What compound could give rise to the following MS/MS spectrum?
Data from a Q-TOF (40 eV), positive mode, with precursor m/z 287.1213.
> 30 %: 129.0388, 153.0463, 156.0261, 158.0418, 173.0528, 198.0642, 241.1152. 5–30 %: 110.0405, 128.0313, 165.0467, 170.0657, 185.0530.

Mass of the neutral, [M+H]+ basis: 287.1213 - 1.0073 = 286.1140 Da
Candidates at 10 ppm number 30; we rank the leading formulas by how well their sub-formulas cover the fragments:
C13H16F2N2O3 +3.9 ppm, 86%
C8H22N4O3S2 +2.4 ppm, 79%
C13H19FN2O2S -3.9 ppm, 51%
Taking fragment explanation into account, C13H16F2N2O3 ranks highest (+3.9 ppm; RDBE 6).
Consistent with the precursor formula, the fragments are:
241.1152 C12H15F2N2O+, loss of formic acid (or H2O + CO) (CH2O2)
185.0530 C8H7F2N2O+, loss of C5H10O2
173.0528 C7H7F2N2O+, loss of C6H10O2
158.0418 C7H6F2NO+, loss of C6H11NO2
156.0261 C7H4F2NO+, loss of C6H13NO2
153.0463 C7H6FN2O+, loss of C6H11FO2
129.0388 C6H5F2N+, loss of C7H12NO3
For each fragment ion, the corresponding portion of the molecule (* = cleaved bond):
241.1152 *C(NC(=O)c1ccc(C(F)F)nc1)C(C)(C)C
185.0530 *C(*)NC(=O)c1ccc(C(F)F)nc1
173.0528 *NC(=O)c1ccc(C(F)F)nc1
158.0418 *C(=O)c1ccc(C(F)F)nc1
The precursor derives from 2-{[6-(difluoromethyl)pyridin-3-yl]formamido}-3,3-dimethylbutanoic acid (C13H16F2N2O3), SMILES CC(C)(C)C(NC(=O)c1ccc(C(F)F)nc1)C(=O)O.
